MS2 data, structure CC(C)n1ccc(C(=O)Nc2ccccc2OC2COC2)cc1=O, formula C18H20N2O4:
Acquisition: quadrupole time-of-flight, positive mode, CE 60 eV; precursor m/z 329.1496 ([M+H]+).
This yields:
Mass | 66.034 | 67.018 | 77.039 | 78.034 | 80.049 | 91.054 | 93.034 | 93.058 | 94.029 | 95.036 | 103.054 | 109.052 | 120.045 | 122.024 | 130.066 | 133.053 | 134.060 | 146.060 | 195.057 | 201.066
rel_int | 41 | 17 | 13 | 7 | 4 | 8 | 6 | 5 | 100 | 31 | 8 | 6 | 22 | 33 | 6 | 6 | 17 | 9 | 8 | 5
assignment | C4H4N+ | - | C6H5+ | C5H4N+ | C5H6N+ | C7H7+ | C6H5O+ | C6H7N+ | C5H4NO+ | C5H5NO+ | C8H7+ | C6H7NO+ | C7H6NO+ | C6H4NO2+ | C9H8N+ | C8H7NO+ | C8H8NO+ | C9H8NO+ | C12H7N2O+ | C11H9N2O2+
CCS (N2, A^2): 171.7
